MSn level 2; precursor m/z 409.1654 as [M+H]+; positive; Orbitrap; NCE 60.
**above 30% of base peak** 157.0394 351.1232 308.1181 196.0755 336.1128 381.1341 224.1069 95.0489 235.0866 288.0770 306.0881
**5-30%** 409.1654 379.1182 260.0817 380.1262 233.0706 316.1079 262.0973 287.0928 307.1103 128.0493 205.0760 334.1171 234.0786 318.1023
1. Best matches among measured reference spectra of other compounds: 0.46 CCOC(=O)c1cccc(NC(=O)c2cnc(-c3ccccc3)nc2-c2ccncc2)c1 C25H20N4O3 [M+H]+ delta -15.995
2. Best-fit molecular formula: C25H20N4O2
3. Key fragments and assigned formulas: 381.1341 C23H17N4O2+, 351.1232 C22H15N4O+, 95.0489 C6H7O+
4. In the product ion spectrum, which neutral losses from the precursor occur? C2H4 (ethylene) to 381.1341
5. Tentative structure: CCOc1ccc(-n2nc3c(=O)[nH]nc(-c4ccccc4)c3c2-c2ccccc2)cc1
6. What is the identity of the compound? 2-(4-ethoxyphenyl)-3,4-diphenyl-2,6-dihydro-7H-pyrazolo[3,4-d]pyridazin-7-one
